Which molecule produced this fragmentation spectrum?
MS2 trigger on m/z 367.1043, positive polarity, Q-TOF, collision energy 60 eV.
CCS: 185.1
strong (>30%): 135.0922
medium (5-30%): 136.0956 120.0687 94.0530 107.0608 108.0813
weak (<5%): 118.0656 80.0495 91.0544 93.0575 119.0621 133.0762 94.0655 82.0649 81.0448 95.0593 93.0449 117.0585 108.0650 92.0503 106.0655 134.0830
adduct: [M+H]+
formula: C16H16F2N4O2S
rdbe: 10
name: 4-cyano-2,6-difluoro-N-({5H,6H,7H,8H-imidazo[1,2-a]pyridin-2-yl}methyl)-N-methylbenzene-1-sulfonamide
smiles: CN(Cc1cn2c(n1)CCCC2)S(=O)(=O)c1c(F)cc(C#N)cc1F
